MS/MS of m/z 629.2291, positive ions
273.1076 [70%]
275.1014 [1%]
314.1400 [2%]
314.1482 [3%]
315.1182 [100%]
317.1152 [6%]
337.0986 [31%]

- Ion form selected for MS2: [2M+H]+
- State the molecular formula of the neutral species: C14H19FN2O3S
- Instrument: Bruker timsTOF Pro 2
- Which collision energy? 40 eV
- Collision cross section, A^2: 236.9
